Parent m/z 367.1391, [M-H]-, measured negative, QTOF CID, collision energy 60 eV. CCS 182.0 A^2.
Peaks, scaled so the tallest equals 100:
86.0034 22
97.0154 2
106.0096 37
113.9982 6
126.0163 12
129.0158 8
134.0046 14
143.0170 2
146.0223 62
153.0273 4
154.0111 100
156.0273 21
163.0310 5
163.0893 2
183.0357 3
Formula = C17H19F3N4O2
Smiles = c1cc(NC(=O)CNC(=O)CCc2c(C)nn(C)c2C)c(F)c(F)c1F
